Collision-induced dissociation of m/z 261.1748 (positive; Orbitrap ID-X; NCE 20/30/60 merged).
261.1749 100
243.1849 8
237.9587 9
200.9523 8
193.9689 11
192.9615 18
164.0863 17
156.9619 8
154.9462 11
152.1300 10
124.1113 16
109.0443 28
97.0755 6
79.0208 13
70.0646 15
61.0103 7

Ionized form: [M+H-H2O]+. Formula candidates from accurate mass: C9H20F2N8 (+0.7 ppm), C11H26N4O2S (+1.6 ppm), C16H23FN2O (-4.9 ppm); 4 CHNOPSFCl formulas within 5 ppm. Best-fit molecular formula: C16H23FN2O. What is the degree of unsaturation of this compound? 6. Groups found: alcohol; tertiary amine; benzene ring; piperazine; aryl fluoride. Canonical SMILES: c1(F)ccccc1CN1CCN(CC(O)C2CC2)CC1.
